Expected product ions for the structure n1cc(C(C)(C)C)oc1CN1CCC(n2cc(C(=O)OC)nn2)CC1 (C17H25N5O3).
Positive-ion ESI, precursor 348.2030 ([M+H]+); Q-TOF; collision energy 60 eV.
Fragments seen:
m/z 68.0495=127 C4H6N+,77.0387=71 C6H5+,79.0544=169 C6H7+,80.0495=150 C5H6N+,81.0573=222 C5H7N+,82.0648=98 C5H8N+,94.0652=298 C6H8N+,96.0811=1000 C6H10N+.
CCS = 190.7
